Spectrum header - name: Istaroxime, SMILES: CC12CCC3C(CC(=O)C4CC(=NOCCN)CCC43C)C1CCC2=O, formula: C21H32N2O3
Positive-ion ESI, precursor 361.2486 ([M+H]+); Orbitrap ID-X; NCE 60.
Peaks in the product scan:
(44.0495,60) = C2H6N+
(69.0572,98) = C4H7N+
(79.0541,31) = C6H7+
(81.0697,48) = C6H9+
(91.0541,45) = C7H7+
(93.0698,59) = C7H9+
(95.0854,32) = C7H11+
(97.0647,46) = C6H9O+
(105.0698,89) = C8H9+
(107.0855,53) = C8H11+
(108.0807,57) = C7H10N+
(119.0856,54) = C9H11+
(131.0856,43) = C10H11+
(143.0856,37) = C11H11+
(145.1013,100) = C11H13+
(157.1014,31) = C12H13+
